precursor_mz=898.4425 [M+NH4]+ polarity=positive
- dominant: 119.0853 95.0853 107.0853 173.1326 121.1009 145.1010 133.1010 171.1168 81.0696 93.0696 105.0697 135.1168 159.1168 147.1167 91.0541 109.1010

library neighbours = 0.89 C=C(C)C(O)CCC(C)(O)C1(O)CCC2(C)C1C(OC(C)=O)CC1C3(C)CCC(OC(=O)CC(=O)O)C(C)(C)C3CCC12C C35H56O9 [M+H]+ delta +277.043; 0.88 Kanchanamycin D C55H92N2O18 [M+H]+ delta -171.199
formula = C44H64O18
np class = Terpenoids / Triterpenoids / Oleanane triterpenoids
name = 22-Acetoxyglycyrrhizin
smiles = CC(=O)OC1CC(C)(C(=O)O)CC2C3=CC(=O)C4C5(C)CCC(OC6OC(C(=O)O)C(O)C(O)C6OC6OC(C(=O)O)C(O)C(O)C6O)C(C)(C)C5CCC4(C)C3(C)CCC12C
main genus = Glycyrrhiza
instrument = Orbitrap ID-X
collision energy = 60% (normalized)
